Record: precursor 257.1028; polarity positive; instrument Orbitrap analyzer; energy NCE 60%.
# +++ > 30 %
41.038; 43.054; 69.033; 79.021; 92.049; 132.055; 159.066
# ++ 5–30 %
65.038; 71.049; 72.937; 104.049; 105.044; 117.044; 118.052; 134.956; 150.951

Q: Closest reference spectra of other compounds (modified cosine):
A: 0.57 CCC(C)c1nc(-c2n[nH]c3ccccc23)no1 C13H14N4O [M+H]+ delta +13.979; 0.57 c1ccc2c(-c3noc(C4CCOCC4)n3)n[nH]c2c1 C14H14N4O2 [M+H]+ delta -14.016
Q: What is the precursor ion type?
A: [M+H]+
Q: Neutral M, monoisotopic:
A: 256.0960
Q: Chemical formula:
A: C13H12N4O2
Q: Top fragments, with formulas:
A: 159.066 C8H7N4+, 43.054 C3H7+, 41.038 C3H5+
Q: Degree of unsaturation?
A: 10
Q: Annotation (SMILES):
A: [nH]1nc(-c2noc(C3CCOC3)n2)c2ccccc12
